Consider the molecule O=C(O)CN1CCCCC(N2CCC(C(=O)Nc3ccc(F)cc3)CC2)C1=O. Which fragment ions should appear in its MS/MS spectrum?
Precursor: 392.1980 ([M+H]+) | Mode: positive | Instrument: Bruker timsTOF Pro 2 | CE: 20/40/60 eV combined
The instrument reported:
392.199|100; 364.206|2; 320.214|4; 281.151|42; 253.155|2; 206.098|4; 180.138|8; 144.102|6; 142.087|28; 126.092|5; 122.096|8; 114.092|2; 112.076|2; 110.040|3; 100.113|18; 98.097|40; 96.082|5; 84.081|3; 82.066|4; 70.066|4
CCS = 197.6
